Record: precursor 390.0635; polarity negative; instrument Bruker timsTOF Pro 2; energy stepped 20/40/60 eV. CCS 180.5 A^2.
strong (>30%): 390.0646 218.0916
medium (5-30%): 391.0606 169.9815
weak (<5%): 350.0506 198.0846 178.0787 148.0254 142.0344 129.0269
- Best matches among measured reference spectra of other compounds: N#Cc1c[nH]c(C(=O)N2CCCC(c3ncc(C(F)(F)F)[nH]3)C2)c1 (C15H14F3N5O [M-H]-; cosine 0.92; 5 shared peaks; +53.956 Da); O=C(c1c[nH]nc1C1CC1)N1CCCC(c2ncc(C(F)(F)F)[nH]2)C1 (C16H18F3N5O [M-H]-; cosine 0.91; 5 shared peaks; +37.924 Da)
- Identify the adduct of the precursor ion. [M-H]-
- Possible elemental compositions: C16H14ClF4N3O2 (-0.7 ppm), C13H24Cl2NO6P (-2.7 ppm), C10H18F5NO7S (-4.2 ppm), C10H16ClF6N3O4 (-6.6 ppm), C22H14FNO3S (+7.5 ppm); 174 CHNOPSFCl formulas within 10 ppm
- Formula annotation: C16H14ClF4N3O2
- Assign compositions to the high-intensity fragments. 218.0916 C9H11F3N3-; 198.0846 C9H10F2N3-; 178.0787 C9H9FN3-; 169.9815 C7H2ClFNO-
- Which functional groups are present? amide, phenol, benzene ring, piperidine, imidazole, trifluoromethyl, aryl fluoride
- Structure, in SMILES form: O=C(c1cc(F)cc(Cl)c1O)N1CCCC(c2ncc(C(F)(F)F)[nH]2)C1
- What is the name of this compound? 2-chloro-4-fluoro-6-{3-[5-(trifluoromethyl)-1H-imidazol-2-yl]piperidine-1-carbonyl}phenol
